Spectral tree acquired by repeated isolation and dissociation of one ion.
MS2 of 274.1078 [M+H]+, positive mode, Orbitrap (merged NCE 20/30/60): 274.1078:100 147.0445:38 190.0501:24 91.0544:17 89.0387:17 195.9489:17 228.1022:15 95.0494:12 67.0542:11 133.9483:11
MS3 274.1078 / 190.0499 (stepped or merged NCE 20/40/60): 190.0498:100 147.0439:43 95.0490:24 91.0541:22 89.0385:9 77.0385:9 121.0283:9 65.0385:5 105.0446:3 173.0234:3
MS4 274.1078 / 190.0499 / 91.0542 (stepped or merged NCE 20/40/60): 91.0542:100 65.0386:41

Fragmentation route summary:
C15H16NO4+, minus C5H8O gives C10H8NO3+
{"formula": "C15H15NO4", "smiles": "c1c(C(=O)NCC2(O)CCC2)oc2ccccc2c1=O"}
